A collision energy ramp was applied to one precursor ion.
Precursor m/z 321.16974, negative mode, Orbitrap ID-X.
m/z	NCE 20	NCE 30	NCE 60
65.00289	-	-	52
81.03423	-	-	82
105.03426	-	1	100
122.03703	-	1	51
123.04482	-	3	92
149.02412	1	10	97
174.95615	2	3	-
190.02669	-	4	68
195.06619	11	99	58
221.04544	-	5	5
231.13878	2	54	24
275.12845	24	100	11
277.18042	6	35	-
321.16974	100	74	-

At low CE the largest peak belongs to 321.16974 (C18H25O5-); by high CE, 105.03426 (C7H5O-) is largest.
adduct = [M-H]-
fragments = 277.18042 C17H25O3-, 275.12845 C16H19O4-, 231.13878 C15H19O2-, 195.06619 C10H11O4-, 190.02669 C10H6O4-, 149.02412 C8H5O3-, 123.04482 C7H7O2-, 122.03703 C7H6O2-
formula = C18H26O5
class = Carbonyl compounds
smiles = CCCCCCCC(=O)c1c(O)cc(O)cc1CC(=O)OCC
name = Cytosporone b
main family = Diaporthaceae
